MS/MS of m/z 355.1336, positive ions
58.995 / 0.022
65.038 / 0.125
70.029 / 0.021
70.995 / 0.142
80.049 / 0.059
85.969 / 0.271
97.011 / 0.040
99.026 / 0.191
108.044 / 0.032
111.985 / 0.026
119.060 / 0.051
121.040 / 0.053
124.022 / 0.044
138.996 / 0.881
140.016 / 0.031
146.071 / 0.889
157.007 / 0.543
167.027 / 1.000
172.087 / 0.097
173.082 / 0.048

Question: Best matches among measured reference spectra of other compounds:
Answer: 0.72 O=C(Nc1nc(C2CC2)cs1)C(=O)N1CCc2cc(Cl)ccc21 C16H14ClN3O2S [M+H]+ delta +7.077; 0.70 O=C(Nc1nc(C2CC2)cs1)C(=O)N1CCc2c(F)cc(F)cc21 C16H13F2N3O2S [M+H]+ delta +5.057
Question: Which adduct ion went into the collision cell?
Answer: [M+H]+
Question: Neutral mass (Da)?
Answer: 354.1263
Question: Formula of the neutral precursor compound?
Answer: C17H18N6OS
Question: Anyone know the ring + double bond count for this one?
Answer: 12
Question: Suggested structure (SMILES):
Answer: n1cc(C#N)ccc1N1CCN(C(=O)Nc2nc(C3CC3)cs2)CC1
Question: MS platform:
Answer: Orbitrap ID-X
Question: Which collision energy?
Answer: 60% (normalized)
